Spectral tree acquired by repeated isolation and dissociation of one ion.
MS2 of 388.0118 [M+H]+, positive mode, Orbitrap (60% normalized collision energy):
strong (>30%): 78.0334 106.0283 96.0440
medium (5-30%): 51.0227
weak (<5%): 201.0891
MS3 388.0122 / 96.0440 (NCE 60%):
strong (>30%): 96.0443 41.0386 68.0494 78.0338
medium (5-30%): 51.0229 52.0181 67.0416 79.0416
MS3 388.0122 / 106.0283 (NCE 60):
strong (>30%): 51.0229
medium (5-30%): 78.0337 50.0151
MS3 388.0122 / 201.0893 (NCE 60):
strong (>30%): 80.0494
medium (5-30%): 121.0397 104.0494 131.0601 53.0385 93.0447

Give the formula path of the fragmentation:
C17H15BrN3OS+, minus C11H11BrN2S gives C6H4NO+
C17H15BrN3OS+, minus C6H4BrS gives C11H11N3O+
{"formula": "C17H14BrN3OS", "class": "Organosulfur compounds > Thioethers > Aryl thioethers", "smiles": "S(c1ccc(Br)cc1)c1c(C)nn(C(=O)c2cccnc2)c1C"}
